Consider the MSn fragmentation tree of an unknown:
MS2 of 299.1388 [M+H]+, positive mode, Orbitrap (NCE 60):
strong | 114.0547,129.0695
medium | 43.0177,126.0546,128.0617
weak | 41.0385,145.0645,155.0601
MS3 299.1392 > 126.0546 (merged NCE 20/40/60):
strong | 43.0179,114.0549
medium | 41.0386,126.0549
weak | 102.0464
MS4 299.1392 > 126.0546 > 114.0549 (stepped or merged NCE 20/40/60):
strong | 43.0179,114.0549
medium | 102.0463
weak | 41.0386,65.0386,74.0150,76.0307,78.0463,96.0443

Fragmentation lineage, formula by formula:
C17H19N2O3+ -(C11H11NO)-> C6H8NO2+ -(C)-> C5H8NO2+
What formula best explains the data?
C17H18N2O3
Deduced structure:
Cc1cc(COCC(=O)N2C3CCC2c2ccccc23)no1
Which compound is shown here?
1-{11-azatricyclo[6.2.1.0,2,7]undeca-2,4,6-trien-11-yl}-2-[(5-methyl-1,2-oxazol-3-yl)methoxy]ethan-1-one
